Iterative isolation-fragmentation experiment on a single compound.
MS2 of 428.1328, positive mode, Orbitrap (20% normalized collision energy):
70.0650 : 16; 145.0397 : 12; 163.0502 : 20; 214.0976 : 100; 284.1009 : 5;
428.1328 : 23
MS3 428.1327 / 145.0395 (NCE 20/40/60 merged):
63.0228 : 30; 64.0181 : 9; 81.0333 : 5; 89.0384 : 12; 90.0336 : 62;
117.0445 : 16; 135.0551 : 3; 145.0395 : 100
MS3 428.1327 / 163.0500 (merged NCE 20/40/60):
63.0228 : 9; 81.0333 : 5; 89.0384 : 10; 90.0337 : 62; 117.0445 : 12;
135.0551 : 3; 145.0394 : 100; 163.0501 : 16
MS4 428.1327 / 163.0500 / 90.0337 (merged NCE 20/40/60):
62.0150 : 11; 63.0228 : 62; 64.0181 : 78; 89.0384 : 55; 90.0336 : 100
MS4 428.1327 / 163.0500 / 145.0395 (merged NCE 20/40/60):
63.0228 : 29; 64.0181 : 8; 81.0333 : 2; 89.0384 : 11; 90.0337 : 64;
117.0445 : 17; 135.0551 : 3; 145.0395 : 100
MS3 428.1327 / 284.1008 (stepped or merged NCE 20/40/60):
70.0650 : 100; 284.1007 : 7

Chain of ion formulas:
C21H17F3N5O2+, minus C13H12F3N3O gives C8H5N2O+
C21H17F3N5O2+, minus C8H4N2O gives C13H13F3N3O+
Question: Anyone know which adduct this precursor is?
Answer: [M+H]+
Question: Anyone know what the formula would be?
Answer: C21H16F3N5O2
Question: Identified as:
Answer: 3-(2-{3-[3-(TRIFLUOROMETHYL)PHENYL]-1,2,4-OXADIAZOL-5-YL}PYRROLIDINE-1-CARBONYL)-1H-INDAZOLE
Question: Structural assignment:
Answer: O=C(c1n[nH]c2ccccc12)N1CCCC1c1nc(-c2cccc(C(F)(F)F)c2)no1
